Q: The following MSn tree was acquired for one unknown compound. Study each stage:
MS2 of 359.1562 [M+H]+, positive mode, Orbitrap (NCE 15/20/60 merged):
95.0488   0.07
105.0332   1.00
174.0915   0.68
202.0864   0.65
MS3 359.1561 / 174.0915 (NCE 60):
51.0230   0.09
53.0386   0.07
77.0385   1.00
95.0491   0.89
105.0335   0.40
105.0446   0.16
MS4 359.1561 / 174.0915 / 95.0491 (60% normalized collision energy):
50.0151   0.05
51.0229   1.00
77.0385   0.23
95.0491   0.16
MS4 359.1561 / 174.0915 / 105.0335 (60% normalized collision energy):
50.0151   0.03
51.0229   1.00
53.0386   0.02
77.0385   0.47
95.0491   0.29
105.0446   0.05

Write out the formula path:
C20H21F2N2O2+, minus C9H9F2NO gives C11H12NO+, minus C5H5N gives C6H7O+
C20H21F2N2O2+, minus C9H9F2NO gives C11H12NO+, minus C4H7N gives C7H5O+
Formula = C20H20F2N2O2
Smiles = O=C(NCCc1c(F)cccc1F)C1CCCN1C(=O)c1ccccc1
